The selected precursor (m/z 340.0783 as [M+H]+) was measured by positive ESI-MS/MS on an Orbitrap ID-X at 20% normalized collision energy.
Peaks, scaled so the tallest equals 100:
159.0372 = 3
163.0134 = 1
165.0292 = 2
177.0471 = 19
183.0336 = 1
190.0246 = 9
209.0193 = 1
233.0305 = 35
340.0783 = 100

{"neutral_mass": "339.0714", "precursor_ion": "C12H12F2N7OS+", "fragments": "159.0372 C6H5F2N2O+", "formula": "C12H11F2N7OS", "rdbe": "10", "groups": "amide, pyrazole", "smiles": "Cn1cc(-c2nsc(NC(=O)c3ccn(CC(F)F)n3)n2)cn1"}
